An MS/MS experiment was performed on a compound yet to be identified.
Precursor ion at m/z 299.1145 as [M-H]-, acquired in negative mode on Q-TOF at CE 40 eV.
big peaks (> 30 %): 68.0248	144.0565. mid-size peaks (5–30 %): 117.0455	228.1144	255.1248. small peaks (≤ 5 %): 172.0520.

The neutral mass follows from [M-H]- as 299.1145 + 1.0073 = 300.1218 Da.
Formula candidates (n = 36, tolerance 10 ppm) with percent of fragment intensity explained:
C15H16N4O3 -1.5 ppm, 100%
C9H17N8O2P +1.9 ppm, 100%
C13H21N2O4P -7.1 ppm, 100%
C14H21ClN2O3 -7.6 ppm, 100%
Fragment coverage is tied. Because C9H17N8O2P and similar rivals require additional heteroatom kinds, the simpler C15H16N4O3 is chosen (-1.5 ppm; RDBE 10).
Annotated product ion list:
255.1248 C14H15N4O-, loss of carbon dioxide (CO2)
228.1144 C13H14N3O-, loss of C2HNO2
144.0565 C8H6N3-, loss of C7H9NO3
68.0248 C2H2N3-, loss of C13H13NO3
Observed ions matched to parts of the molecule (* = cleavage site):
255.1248 *C1CCCN(C(=O)c2cccc(-n3cncn3)c2)C1
144.0565 *c1cccc(-n2cncn2)c1
68.0248 *n1cncn1
The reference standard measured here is 1-[3-(1H-1,2,4-triazol-1-yl)benzoyl]piperidine-3-carboxylic acid, C15H16N4O3, O=C(O)C1CCCN(C(=O)c2cccc(-n3cncn3)c2)C1.
